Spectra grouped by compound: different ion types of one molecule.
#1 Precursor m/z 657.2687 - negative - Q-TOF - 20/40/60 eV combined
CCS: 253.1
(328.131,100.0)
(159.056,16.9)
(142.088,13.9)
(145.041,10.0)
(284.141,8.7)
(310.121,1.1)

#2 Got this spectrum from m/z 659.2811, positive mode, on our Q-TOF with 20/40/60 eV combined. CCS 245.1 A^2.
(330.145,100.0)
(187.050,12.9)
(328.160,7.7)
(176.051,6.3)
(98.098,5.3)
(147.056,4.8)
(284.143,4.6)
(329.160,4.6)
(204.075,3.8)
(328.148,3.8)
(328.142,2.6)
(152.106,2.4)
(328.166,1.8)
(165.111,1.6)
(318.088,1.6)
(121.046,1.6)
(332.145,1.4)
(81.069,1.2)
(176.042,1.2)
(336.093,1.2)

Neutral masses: 329.1380 from 657.2687 as [2M-H]-, 329.1369 from 659.2811 as [2M+H]+.
FORMULA	C17H19N3O4
FRAGMENTS	from the [2M+H]+ precursor, 330.145 C17H20N3O4+; 204.075 C10H10N3O2+; 187.050 C10H7N2O2+; 147.056 C8H7N2O+; 98.098 C6H12N+
SMILES	O=C(Cn1cnc2ccccc2c1=O)NC1(C(=O)O)CCCCC1
